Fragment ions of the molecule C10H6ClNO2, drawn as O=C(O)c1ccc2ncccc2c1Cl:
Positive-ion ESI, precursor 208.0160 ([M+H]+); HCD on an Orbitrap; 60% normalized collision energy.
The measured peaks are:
(164.0262, 100) [C9H7ClN+]|(128.0493, 81) [C9H6N+]|(129.0571, 56) [C9H7N+]|(102.0462, 14)|(119.0490, 13)|(95.0489, 9)|(162.0106, 8) [C9H5ClN+]|(91.0540, 7)|(208.0164, 7) [C10H7ClNO2+]|(101.0384, 5)|(161.0471, 3)|(75.0227, 3)|(116.0492, 3)|(163.0186, 2) [C9H6ClN+]|(144.0444, 2) [C9H6NO+]|(127.0414, 2) [C9H5N+]
